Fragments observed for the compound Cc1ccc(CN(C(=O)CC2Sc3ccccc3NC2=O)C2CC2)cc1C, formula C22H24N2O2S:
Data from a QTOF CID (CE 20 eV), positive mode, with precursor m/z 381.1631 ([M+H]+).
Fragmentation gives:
119.086 (100), 176.144 (12), 206.027 (7), 381.163 (6), 324.106 (5), 263.085 (3)
Collision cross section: 194.2
